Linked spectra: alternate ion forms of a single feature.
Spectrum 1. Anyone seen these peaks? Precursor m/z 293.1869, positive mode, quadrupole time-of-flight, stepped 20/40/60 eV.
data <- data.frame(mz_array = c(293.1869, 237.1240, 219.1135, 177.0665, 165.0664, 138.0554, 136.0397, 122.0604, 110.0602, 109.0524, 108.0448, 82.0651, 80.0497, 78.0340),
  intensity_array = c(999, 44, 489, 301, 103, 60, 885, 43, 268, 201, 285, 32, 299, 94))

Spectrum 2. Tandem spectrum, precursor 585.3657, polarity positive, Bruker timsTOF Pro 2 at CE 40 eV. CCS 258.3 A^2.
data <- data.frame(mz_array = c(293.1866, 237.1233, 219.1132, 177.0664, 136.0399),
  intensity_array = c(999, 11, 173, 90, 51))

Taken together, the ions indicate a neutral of 292.1796 from 293.1869 as [M+H]+; 292.1792 from 585.3657 as [2M+H]+.
1. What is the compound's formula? C16H24N2O3
2. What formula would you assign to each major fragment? from the [M+H]+ precursor, 219.1135 C12H15N2O2+; 177.0665 C9H9N2O2+; 136.0397 C7H6NO2+; 108.0448 C6H6NO+; 80.0497 C5H6N+
3. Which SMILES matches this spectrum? CC(C)COC1CCN(C(=O)c2ccn(C)c(=O)c2)CC1
